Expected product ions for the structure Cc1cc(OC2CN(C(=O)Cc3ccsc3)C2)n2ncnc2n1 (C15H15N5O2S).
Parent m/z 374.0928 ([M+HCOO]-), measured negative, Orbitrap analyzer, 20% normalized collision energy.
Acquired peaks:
strong (>30%): 44.9979 204.0891 [C9H10N5O-]
medium (5-30%): 328.0842
weak (<5%): 165.0128
